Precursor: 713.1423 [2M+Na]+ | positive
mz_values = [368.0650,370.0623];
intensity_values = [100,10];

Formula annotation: C14H14F3N3O2S
MS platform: Bruker timsTOF Pro 2
Which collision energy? 20/40/60 eV combined
CCS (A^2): 244.5
